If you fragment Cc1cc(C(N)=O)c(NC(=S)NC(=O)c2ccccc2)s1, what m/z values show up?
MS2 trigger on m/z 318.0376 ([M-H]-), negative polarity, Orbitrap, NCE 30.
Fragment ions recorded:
mz | int | annotation
:--- | :--- | :---
57.975 | 1.00 | CNS-
120.045 | 0.23 | C7H6NO-
121.041 | 0.37 | 
137.018 | 0.14 | C6H5N2S-
155.029 | 0.08 | C6H7N2OS-
180.024 | 0.12 | 
196.985 | 0.55 | C7H5N2OS2-
318.040 | 0.13 | 
